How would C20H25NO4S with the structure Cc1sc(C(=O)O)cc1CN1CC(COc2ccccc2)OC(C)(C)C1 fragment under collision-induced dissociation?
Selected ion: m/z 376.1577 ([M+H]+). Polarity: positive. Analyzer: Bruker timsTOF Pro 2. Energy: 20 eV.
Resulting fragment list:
strong (>30%): 155.0165 376.1584
medium (5-30%): 222.1493 220.1338
